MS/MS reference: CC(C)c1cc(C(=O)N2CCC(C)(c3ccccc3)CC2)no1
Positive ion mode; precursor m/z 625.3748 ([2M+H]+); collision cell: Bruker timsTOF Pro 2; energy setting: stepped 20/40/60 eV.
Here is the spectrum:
**DOMINANT** 313.1920 [C19H25N2O2+]
**INTERMEDIATE** 117.0699 [C9H9+],159.1167 [C12H15+],202.1232 [C13H16NO+]
**MINOR** 160.1126 [C11H14N+]
